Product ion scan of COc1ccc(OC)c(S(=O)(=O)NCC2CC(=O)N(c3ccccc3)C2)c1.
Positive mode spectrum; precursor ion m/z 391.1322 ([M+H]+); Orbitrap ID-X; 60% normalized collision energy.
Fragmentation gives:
ProductMz|INTENSITY|Ion
53.0383|0.14|C4H5+
77.0382|0.20|C6H5+
79.0538|0.66|C6H7+
81.0694|0.27|C6H9+
84.0440|0.10|C4H6NO+
92.0252|0.23|C6H4O+
94.0409|0.46|C6H6O+
95.0487|0.93|C6H7O+
105.0331|0.13|C7H5O+
105.0443|0.41|
106.0647|0.43|C7H8N+
107.0725|0.21|C7H9N+
109.0644|1.00|C7H9O+
125.0592|0.83|C7H9O2+
135.0549|0.43|
138.0672|0.12|C8H10O2+
